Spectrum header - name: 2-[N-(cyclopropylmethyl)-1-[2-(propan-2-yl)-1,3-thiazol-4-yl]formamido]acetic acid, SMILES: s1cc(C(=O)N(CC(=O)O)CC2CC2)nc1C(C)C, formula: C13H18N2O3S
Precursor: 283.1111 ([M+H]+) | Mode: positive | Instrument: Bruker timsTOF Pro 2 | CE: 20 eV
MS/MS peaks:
big peaks, > 30 % | 154.0327 [C7H8NOS+],183.0594 [C8H11N2OS+],229.0645 [C9H13N2O3S+],283.1114 [C13H19N2O3S+]
mid-size peaks, 5–30 % | 84.0810 [C5H10N+],172.0430,211.0542 [C9H11N2O2S+]
small peaks, ≤ 5 % | 231.0612 [C12H11N2OS+],237.1048 [C12H17N2OS+]
CCS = 163.8
